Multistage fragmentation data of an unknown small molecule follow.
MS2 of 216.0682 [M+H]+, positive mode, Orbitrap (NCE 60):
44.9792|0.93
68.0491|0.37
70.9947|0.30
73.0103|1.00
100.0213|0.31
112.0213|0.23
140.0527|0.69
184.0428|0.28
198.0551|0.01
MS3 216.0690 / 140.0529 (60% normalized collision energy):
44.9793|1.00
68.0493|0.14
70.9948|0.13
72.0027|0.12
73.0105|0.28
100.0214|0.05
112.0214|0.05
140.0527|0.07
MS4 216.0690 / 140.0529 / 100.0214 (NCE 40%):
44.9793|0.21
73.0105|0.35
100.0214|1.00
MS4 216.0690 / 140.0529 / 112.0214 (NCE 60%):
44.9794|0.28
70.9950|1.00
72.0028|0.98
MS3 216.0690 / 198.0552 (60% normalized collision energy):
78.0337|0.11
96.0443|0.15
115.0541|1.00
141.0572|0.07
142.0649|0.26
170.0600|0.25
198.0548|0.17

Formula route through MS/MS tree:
C9H14NO3S+, minus C2H4O3 gives C7H10NS+, minus C3H4 gives C4H6NS+
C9H14NO3S+, minus C2H4O3 gives C7H10NS+, minus C2H4 gives C5H6NS+
Formula: C9H13NO3S
Smiles: COC(C)(C)c1nc(C)c(C(=O)O)s1
